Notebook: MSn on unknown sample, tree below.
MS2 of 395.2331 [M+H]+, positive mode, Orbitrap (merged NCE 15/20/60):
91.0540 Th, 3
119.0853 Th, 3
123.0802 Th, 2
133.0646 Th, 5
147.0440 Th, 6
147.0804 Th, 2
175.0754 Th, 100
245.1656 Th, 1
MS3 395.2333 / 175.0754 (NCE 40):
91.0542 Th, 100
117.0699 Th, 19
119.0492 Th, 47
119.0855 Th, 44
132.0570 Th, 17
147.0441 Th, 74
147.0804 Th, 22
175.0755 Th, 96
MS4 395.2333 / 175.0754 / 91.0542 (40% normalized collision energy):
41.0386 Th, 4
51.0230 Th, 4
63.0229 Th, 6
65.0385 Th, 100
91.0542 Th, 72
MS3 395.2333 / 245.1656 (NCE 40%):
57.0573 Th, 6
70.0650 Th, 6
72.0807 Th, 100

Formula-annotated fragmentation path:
C24H31N2O3+, minus C13H20N2O gives C11H11O2+, minus C4H4O2 gives C7H7+
C24H31N2O3+, minus C9H10O2 gives C15H21N2O+
FORMULA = C24H30N2O3
CLASS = 1-benzopyrans
SMILES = Cc1cc(C)cc(C(=O)N(NC(=O)c2ccc3c(c2C)CCCO3)C(C)(C)C)c1
NAME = chromafenozide
